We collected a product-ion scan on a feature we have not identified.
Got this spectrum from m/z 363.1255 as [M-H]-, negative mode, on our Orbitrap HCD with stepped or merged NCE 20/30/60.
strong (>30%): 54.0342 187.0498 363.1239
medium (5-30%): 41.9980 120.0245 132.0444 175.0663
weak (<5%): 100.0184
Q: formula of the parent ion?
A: C20H16FN4O2-
Q: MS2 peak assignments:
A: 187.0498 C10H7N2O2-; 175.0663 C10H8FN2-; 54.0342 C3H4N-
Q: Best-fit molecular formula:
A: C20H17FN4O2
Q: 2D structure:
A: N(C(=O)c1cc(-c2ccc(F)cc2)nn1C)c1ccc2c(c1)C(=O)NCC2
